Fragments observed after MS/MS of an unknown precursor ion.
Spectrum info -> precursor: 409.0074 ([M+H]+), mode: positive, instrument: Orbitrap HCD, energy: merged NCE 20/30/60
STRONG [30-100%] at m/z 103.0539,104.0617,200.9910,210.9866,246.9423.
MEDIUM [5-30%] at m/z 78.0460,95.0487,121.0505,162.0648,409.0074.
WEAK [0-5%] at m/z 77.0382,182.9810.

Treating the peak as [M+H]+ leaves a neutral of 409.0074 - 1.0073 = 408.0001 Da.
Elemental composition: C14H13BrN6O2S, -0.7 ppm, RDBE 11.
Key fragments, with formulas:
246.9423 C8H8BrO2S+, loss of C6H6N6
162.0648 C6H6N6+, loss of C8H8BrO2S
104.0617 C8H8+, loss of C6H6BrN6O2S
103.0539 C8H7+, loss of C6H7BrN6O2S
For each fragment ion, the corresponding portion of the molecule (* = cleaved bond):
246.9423 *S(=O)(=O)c1ccc(Br)c(CC)c1
162.0648 *Nc1ncnn1-c1ncccn1
104.0617 *c1ccc(*)c(CC)c1
103.0539 *c1ccc(*)c(CC)c1
The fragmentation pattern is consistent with CCc1cc(S(=O)(=O)Nc2ncnn2-c2ncccn2)ccc1Br, formula C14H13BrN6O2S.
